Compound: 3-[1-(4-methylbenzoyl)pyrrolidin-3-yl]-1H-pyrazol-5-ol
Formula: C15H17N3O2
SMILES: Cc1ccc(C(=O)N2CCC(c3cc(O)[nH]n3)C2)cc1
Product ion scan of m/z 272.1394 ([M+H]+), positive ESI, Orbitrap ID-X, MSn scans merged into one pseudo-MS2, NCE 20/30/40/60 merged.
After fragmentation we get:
       MZ    RA (%)       Ion
   51.023         3     C4H3+
   57.045         4   C2H5N2+
   63.023         3
   65.039        69
   67.029         3   C3H3N2+
   84.044        10   C4H6NO+
   91.054       100     C7H7+
  105.070         2
  109.065        24
  119.049        93    C8H7O+
  119.060        13   C7H7N2+
  140.082        25 C6H10N3O+
  152.082         3 C7H10N3O+
  272.139        19 C15H18N3O2+
